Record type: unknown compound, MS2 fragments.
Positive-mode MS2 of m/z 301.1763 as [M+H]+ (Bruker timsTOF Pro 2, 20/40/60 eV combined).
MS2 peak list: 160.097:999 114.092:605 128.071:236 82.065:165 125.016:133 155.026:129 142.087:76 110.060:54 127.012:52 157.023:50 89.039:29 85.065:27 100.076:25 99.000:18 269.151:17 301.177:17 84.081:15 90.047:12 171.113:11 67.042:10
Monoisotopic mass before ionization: 300.1685
Elemental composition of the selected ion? C14H25N2O5+
Major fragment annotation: 160.097 C7H14NO3+; 142.087 C7H12NO2+; 128.071 C6H10NO2+; 114.092 C6H12NO+; 110.060 C6H8NO+; 82.065 C5H8N+
Peak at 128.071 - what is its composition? C6H10NO2+
Which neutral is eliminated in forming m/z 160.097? C7H11NO2
Deduce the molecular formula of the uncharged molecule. C14H24N2O5
Ring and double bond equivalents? 4
What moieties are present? carboxylic acid; amide; methoxy; pyrrolidine
Proposed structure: COCC1(C(=O)O)CCCN1C(=O)CNC(=O)C(C)(C)C
